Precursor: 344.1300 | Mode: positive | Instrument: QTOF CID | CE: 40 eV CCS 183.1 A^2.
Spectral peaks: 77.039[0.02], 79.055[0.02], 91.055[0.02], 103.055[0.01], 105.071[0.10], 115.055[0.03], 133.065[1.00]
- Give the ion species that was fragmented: [M+H]+
- What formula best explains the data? C19H18FNO4
- How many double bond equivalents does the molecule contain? 11
- Report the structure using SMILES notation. c1cc(CC(=O)O)c(F)cc1NC(=O)CC1OCCc2ccccc21
